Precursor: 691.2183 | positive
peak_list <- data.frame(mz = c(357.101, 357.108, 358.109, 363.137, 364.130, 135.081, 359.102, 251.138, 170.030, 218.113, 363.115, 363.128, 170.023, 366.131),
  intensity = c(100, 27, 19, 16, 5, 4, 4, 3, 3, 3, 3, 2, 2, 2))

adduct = [2M+Na]+
formula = C14H17F3N2O4
groups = amide, furan, trifluoromethyl
smiles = Cc1cc(C(=O)NCC2(C(N)=O)CCOCC2)c(C(F)(F)F)o1
name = 4-({[5-methyl-2-(trifluoromethyl)furan-3-yl]formamido}methyl)oxane-4-carboxamide
instrument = Bruker timsTOF Pro 2
collision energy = 60 eV
ccs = 251.6
